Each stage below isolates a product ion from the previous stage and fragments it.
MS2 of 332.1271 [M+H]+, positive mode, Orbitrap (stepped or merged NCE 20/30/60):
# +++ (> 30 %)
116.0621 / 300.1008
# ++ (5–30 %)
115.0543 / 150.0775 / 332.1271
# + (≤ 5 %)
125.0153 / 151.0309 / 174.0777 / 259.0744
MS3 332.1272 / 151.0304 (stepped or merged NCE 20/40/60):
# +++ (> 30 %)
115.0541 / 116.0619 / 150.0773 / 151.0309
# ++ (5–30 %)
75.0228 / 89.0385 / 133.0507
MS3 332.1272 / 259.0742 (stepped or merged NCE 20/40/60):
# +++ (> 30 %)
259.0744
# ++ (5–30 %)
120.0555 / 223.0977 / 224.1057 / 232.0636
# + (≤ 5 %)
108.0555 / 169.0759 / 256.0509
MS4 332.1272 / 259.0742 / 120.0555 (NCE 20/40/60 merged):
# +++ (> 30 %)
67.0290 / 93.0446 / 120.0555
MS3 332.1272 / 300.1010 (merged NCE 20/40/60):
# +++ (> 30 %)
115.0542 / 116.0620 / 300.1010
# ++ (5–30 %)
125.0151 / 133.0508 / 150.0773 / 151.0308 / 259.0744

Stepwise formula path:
C16H19ClN5O+, minus C7H11N5O gives C9H8Cl+
C16H19ClN5O+, minus CH4O gives C15H15ClN5+
1. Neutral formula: C16H18ClN5O
2. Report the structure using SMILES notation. COC(C)(CNc1ncnc2c1cnn2C)c1cccc(Cl)c1
